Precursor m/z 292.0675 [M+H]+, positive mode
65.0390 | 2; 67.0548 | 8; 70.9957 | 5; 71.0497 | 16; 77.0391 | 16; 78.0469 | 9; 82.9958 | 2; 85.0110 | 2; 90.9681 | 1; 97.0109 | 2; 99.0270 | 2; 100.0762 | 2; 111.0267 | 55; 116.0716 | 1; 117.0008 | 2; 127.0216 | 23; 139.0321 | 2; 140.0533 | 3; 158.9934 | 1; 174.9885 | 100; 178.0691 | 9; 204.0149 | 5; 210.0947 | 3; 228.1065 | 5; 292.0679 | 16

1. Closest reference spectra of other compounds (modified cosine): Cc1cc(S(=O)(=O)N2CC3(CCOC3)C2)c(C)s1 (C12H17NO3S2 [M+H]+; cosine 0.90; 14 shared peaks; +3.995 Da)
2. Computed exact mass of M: 291.0599
3. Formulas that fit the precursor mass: C11H17NO4S2 (+1.1 ppm), C17H7F2N3 (-2.0 ppm), C6H12F3N5O3S (-3.7 ppm), C12H10FN5OS (+4.2 ppm), C10H12F2N3O3P (+6.1 ppm); 49 CHNOPSFCl formulas within 10 ppm
4. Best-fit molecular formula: C11H17NO4S2
5. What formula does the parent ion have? C11H18NO4S2+
6. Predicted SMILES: COCC1(O)CN(S(=O)(=O)c2cc(C)sc2C)C1
7. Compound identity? 1-[(2,5-dimethylthiophen-3-yl)sulfonyl]-3-(methoxymethyl)azetidin-3-ol
8. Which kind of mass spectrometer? Bruker timsTOF Pro 2
9. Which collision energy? stepped 20/40/60 eV
10. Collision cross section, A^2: 159.9
